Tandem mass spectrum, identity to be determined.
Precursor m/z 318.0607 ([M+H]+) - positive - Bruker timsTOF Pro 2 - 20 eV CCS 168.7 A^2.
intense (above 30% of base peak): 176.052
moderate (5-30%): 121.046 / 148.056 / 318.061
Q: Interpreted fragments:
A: 176.052 C10H7FNO+, 148.056 C9H7FN+
Q: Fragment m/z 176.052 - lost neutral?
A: C6H6O2S
Q: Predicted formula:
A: C16H12FNO3S
Q: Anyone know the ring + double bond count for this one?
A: 11
Q: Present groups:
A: benzene ring, aryl fluoride
Q: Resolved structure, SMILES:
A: O=S(=O)(Cc1coc(-c2ccc(F)cc2)n1)c1ccccc1
